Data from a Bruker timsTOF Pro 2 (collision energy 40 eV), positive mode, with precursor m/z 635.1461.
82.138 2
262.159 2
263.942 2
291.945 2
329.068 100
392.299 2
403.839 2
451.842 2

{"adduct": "[2M+Na]+", "formula": "C13H14N4O3S"}
